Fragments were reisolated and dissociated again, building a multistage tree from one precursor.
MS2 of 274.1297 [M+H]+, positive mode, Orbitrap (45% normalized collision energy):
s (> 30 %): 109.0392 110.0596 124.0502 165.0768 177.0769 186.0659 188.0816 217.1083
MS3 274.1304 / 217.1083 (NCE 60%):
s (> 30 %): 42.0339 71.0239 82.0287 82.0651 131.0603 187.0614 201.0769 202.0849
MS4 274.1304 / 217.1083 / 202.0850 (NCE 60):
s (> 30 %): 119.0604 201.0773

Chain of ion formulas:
C13H16N5O2+, minus C2H3NO gives C11H13N4O+, minus CH3 gives C10H10N4O+
Formula: C13H15N5O2
Smiles: Cc1noc2ncnc(N3CCC4(CNC(=O)C4)C3)c12
